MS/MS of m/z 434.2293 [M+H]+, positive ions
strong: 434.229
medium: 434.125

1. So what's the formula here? C23H27N7O2
2. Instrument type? Orbitrap ID-X
3. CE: 20% (normalized)
